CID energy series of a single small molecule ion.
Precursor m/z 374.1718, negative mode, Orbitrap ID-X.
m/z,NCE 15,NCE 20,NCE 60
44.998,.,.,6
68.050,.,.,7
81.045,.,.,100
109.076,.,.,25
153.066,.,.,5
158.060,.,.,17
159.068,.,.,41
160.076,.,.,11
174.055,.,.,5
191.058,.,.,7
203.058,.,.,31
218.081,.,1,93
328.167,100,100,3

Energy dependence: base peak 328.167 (C18H22N3O3-) at low CE -> 81.045 (C4H5N2-) at high CE.
adduct: [M+HCOO]-
fragments: 328.167 C18H22N3O3-; 218.081 C12H12NO3-; 203.058 C11H9NO3-; 160.076 C10H10NO-; 159.068 C10H9NO-; 158.060 C10H8NO-; 109.076 C6H9N2-; 81.045 C4H5N2-
formula: C18H23N3O3
smiles: CCn1cc(C2C(C(=O)OC)=C(C)NC3=C2C(=O)CCC3)c(C)n1
